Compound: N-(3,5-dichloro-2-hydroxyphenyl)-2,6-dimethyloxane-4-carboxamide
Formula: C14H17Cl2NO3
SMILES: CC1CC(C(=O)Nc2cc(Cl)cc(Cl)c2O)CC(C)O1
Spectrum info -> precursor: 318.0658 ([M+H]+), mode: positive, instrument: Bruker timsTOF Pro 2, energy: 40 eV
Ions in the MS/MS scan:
-----
mz: 175.966; intensity: 100; assignment: C6H4Cl2NO+
mz: 95.086; intensity: 52; assignment: C7H11+
mz: 203.962; intensity: 26; assignment: C7H4Cl2NO2+
mz: 147.972; intensity: 22; assignment: C5H4Cl2N+
mz: 69.071; intensity: 21; assignment: C5H9+
mz: 67.055; intensity: 7; assignment: C5H7+
mz: 230.015; intensity: 5; assignment: C10H10Cl2NO+
mz: 194.038; intensity: 4; assignment: C10H9ClNO+
mz: 177.982; intensity: 4; assignment: C6H6Cl2NO+
mz: 123.081; intensity: 4; assignment: C8H11O+
mz: 187.967; intensity: 4; assignment: C7H4Cl2NO+
-----
CCS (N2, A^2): 173.3
